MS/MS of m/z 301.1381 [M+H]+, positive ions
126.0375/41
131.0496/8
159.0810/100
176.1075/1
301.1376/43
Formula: C17H20N2OS
Fragments: 159.0810 C11H11O+; 131.0496 C9H7O+; 126.0375 C6H8NS+
Smiles: Cc1nc(CNC(=O)c2ccc(C3CCC3)cc2)sc1C
Instrument: Bruker timsTOF Pro 2
Collision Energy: 20 eV
